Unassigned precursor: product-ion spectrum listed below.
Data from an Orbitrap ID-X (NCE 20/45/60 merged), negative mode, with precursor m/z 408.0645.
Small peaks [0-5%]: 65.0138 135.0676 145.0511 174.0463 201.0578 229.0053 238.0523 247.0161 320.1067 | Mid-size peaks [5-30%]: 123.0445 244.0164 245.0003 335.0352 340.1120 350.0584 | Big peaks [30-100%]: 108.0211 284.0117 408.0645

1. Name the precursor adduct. [M-H]-
2. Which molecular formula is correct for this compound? C22H16ClNO5
3. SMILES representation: COc1ccc(OCC(=O)Nc2ccc3c(=O)c4cccc(Cl)c4oc3c2)cc1
